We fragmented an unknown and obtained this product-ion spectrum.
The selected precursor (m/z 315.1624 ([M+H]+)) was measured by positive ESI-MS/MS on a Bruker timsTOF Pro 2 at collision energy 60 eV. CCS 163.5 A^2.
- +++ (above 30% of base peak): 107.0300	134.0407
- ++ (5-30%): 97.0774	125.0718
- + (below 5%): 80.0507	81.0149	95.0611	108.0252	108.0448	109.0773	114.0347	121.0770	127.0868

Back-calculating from [M+H]+, 315.1624 - 1.0073 yields a neutral mass of 314.1551 Da.
Taking C17H19FN4O from the 34 candidates at 10 ppm (+2.7 ppm error, RDBE 10).
Formulas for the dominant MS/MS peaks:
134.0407 C8H5FN+, loss of C9H15N3O
125.0718 C6H9N2O+, loss of C11H11FN2
107.0300 C7H4F+, loss of C10H16N4O
97.0774 C5H9N2+, loss of C12H11FN2O
The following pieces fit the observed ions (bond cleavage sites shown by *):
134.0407 *Cc1cccc(C#N)c1F
125.0718 *OC(*)c1cn(C)nc1C
107.0300 *Cc1cccc(*)c1F
97.0774 *c1cn(C)nc1C
We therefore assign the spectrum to Cc1nn(C)cc1C1OCCC1NCc1cccc(C#N)c1F, a compound of formula C17H19FN4O.
